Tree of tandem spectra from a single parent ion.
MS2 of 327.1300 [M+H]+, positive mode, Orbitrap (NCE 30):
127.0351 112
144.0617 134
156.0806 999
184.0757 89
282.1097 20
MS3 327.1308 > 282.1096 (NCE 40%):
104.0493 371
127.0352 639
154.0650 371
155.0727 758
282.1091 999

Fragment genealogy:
C19H17F2N2O+ -(CH3NO)-> C18H14F2N+
Q: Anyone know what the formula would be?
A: C19H16F2N2O
Q: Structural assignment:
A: O=C(Cc1cccn1-c1ccccc1)NCc1cc(F)ccc1F
Q: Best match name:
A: N-[(2,5-DIFLUOROPHENYL)METHYL]-2-(1-PHENYL-1H-PYRROL-2-YL)ACETAMIDE
